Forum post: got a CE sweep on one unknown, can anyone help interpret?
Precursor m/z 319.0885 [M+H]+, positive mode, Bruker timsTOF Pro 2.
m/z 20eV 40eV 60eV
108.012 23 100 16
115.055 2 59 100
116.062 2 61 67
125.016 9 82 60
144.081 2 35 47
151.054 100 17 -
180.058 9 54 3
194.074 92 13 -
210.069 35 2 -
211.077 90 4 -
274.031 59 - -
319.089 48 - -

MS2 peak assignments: 274.031 C11H13ClNO3S+; 210.069 C11H13ClNO+; 194.074 C11H13ClN+; 180.058 C10H11ClN+; 144.081 C10H10N+; 125.016 C7H6Cl+; 116.062 C9H8+; 115.055 C9H7+
Best-fit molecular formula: C13H19ClN2O3S
Structure, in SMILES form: CC1C(c2cccc(Cl)c2)OCCN1S(=O)(=O)N(C)C
